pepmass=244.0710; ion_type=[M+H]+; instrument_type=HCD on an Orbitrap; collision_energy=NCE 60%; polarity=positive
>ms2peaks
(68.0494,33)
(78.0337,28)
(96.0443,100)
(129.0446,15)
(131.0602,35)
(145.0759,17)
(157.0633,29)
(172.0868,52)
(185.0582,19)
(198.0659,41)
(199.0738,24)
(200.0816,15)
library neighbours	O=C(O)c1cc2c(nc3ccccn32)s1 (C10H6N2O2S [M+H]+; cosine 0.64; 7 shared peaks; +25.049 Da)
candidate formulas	C9H13ClF3NO (-0.2 ppm), C7H10ClN7O (+0.8 ppm), C7H9F4N3O2 (+2.6 ppm), C12H9N3O3 (-2.7 ppm), C12H12ClF2N (+4.5 ppm); 8 CHNOPSFCl formulas within 5 ppm
formula	C12H9N3O3
fragments	198.0659 C11H8N3O+, 172.0868 C10H10N3+, 157.0633 C9H7N3+
smiles	Cn1c(C(=O)O)cc2c(=O)n3ccccc3nc21
